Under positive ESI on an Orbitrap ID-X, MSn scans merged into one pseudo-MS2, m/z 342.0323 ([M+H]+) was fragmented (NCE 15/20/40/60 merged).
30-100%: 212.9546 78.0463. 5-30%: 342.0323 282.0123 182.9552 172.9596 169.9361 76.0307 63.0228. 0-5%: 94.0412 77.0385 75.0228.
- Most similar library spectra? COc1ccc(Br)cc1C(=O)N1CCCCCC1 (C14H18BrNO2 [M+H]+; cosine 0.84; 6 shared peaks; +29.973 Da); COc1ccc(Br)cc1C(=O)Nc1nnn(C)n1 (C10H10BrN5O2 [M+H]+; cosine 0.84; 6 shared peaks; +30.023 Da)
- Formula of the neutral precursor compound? C14H16BrNO4
- What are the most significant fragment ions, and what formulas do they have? 212.9546 C8H6BrO2+; 169.9361 C6H3BrO+; 78.0463 C6H6+; 76.0307 C6H4+; 63.0228 C5H3+
- Identify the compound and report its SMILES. COC(=O)C1CCCN1C(=O)c1ccc(OC)c(Br)c1
